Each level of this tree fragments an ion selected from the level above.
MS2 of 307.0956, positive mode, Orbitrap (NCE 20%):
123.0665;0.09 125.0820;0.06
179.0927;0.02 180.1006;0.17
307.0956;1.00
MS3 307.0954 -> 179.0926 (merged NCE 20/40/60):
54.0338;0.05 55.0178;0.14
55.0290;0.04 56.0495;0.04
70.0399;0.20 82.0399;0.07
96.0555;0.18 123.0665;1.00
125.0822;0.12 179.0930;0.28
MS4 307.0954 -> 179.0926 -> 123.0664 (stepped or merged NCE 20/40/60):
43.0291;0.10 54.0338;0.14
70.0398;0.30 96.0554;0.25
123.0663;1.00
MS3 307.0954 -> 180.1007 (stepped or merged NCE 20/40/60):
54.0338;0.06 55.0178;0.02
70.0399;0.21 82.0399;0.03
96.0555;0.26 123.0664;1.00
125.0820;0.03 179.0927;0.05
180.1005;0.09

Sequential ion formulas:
C14H16ClN4O2+ -(C6H5ClO)-> C8H11N4O+ -(C3H4O)-> C5H7N4+
C14H16ClN4O2+ -(C6H4ClO)-> C8H12N4O+
ADDUCT: [M+H]+
FORMULA: C14H15ClN4O2
SMILES: CC(Oc1cccc(Cl)c1)C(=O)N1CCn2cnnc2C1
NAME: 2-(3-CHLOROPHENOXY)-1-{5H,6H,7H,8H-[1,2,4]TRIAZOLO[4,3-A]PYRAZIN-7-YL}PROPAN-1-ONE
